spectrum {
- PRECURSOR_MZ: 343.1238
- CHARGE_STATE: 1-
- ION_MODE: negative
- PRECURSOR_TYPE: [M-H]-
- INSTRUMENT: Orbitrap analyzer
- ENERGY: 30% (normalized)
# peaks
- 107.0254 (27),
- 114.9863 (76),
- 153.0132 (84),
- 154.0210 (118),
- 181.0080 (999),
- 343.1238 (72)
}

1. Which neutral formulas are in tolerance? C17H20N4O2S (+1.1 ppm), C9H24N6O4S2 (+3.0 ppm), C16H25ClN2O2S (-4.2 ppm), C14H19ClF2N6 (-4.9 ppm); 34 CHNOPSFCl formulas within 5 ppm
2. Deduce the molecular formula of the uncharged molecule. C17H20N4O2S
3. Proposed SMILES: Cc1cc(=O)nc(SCC(=O)N2CCN(c3ccccc3)CC2)[nH]1
